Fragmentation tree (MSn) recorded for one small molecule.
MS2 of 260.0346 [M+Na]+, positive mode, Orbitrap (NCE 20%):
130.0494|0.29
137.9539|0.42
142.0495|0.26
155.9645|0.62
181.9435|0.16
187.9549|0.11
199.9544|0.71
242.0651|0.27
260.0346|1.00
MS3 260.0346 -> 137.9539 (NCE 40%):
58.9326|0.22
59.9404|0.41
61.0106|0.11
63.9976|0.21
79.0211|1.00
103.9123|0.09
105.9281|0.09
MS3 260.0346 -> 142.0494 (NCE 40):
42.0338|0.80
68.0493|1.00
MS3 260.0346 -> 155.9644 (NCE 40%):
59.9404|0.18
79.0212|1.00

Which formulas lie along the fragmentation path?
C11H11NNaO3S+ -(C4H10NO2)-> C7HNaOS+
FORMULA	C11H11NO3S
SMILES	O=C(O)CCN1C(=O)CSc2ccccc21
